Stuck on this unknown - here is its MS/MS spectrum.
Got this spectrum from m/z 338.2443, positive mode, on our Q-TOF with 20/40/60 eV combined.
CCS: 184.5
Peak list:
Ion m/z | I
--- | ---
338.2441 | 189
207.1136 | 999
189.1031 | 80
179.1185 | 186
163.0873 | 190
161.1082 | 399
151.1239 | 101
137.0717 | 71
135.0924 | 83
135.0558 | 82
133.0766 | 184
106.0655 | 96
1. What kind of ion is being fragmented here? [M+H]+
2. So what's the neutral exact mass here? 337.2365
3. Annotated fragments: 207.1136 C11H15N2O2+, 179.1185 C10H15N2O+, 163.0873 C9H11N2O+, 161.1082 C10H13N2+, 133.0766 C8H9N2+
4. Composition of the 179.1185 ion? C10H15N2O+
5. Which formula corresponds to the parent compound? C18H31N3O3
6. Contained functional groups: amide; alcohol; pyrazole
7. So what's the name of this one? 1-ethyl-N-(4-hydroxy-5-methylhexan-3-yl)-3-(oxan-4-yl)-1H-pyrazole-4-carboxamide
8. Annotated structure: CCC(NC(=O)c1cn(CC)nc1C1CCOCC1)C(O)C(C)C
